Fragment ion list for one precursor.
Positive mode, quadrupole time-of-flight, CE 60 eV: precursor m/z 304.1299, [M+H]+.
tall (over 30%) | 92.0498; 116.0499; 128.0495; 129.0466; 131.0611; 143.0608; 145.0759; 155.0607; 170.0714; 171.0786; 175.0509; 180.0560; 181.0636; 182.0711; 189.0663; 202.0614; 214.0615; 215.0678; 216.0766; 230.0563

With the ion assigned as [M+H]+, the free molecule has mass 304.1299 - 1.0073 = 303.1226.
The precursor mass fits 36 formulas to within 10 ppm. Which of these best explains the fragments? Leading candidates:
C15H17N3O4 +2.4 ppm, 97%
C13H22NO5P -3.1 ppm, 72%
C9H18N7O3P +5.8 ppm, 80%
C13H14FN7O -5.8 ppm, 95%
Tied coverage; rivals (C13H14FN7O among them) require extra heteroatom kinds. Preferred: C15H17N3O4, +2.4 ppm, RDBE 9.
Proposed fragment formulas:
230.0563 C11H8N3O3+, loss of C4H10O
214.0615 C11H8N3O2+, loss of C4H10O2
202.0614 C10H8N3O2+, loss of C5H10O2
189.0663 C10H9N2O2+, loss of C5H9NO2
182.0711 C11H8N3+, loss of C4H10O4
155.0607 C10H7N2+, loss of C5H11NO4
143.0608 C9H7N2+, loss of C6H11NO4
The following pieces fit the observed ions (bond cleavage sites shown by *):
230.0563 *OC(=O)c1ccc(-n2ccnc2)c(NC(*)=O)c1
202.0614 *Nc1cc(C(=O)O*)ccc1-n1ccnc1
189.0663 *OC(=O)c1ccc(-n2ccnc2)c(*)c1
143.0608 *c1ccc(-n2ccnc2)c(*)c1
Identified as ethyl 4-(1H-imidazol-1-yl)-3-(2-methoxyacetamido)benzoate (C15H17N3O4); SMILES: n1ccn(-c2ccc(C(=O)OCC)cc2NC(=O)COC)c1
